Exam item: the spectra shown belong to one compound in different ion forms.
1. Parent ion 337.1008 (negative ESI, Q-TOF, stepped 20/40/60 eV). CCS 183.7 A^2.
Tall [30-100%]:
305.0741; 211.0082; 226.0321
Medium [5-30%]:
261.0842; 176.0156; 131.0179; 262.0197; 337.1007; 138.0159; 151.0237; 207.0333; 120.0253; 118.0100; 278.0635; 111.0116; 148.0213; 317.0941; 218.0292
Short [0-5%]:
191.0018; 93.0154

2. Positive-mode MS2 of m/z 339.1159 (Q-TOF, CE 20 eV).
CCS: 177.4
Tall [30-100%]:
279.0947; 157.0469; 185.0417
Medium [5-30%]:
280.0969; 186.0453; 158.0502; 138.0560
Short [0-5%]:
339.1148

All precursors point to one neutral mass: 338.1081 from 337.1008 as [M-H]-, 338.1086 from 339.1159 as [M+H]+.
Formula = C16H16F2N2O4
Fragments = from the [M-H]- precursor, 305.0741 C15H11F2N2O3-, 261.0842 C14H11F2N2O-, 226.0321 C10H6F2NO3-, 211.0082 C9H3F2NO3-, 176.0156 C9H3FNO2-
Smiles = COC(=O)C(NC(=O)c1cc(C(C)C)no1)c1ccc(F)cc1F
